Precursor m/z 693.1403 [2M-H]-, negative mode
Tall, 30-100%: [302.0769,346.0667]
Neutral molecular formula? C16H14FN3O3S. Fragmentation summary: 346.0667 C16H13FN3O3S-, 302.0769 C15H13FN3OS-. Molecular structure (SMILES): Cn1c(CCNC(=O)c2ccc(C(=O)O)s2)nc2c(F)cccc21. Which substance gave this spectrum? 5-{[2-(4-fluoro-1-methyl-1H-1,3-benzodiazol-2-yl)ethyl]carbamoyl}thiophene-2-carboxylic acid. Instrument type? Bruker timsTOF Pro 2. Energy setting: 20 eV. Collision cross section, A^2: 248.5.
